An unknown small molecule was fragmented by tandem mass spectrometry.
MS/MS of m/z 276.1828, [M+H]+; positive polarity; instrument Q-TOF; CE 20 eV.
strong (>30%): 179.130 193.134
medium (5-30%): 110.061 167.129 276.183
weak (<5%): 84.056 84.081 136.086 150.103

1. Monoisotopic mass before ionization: 275.1746
2. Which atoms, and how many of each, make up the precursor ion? C14H22N5O+
3. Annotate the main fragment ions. 193.134 C11H17N2O+, 179.130 C9H15N4+, 167.129 C8H15N4+, 110.061 C6H8NO+
4. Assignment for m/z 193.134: C11H17N2O+
5. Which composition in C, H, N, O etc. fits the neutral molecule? C14H21N5O
6. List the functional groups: tertiary amine; piperidine
7. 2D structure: Cc1nc(C2CCCCN2Cc2nc(C)c(C)o2)n[nH]1
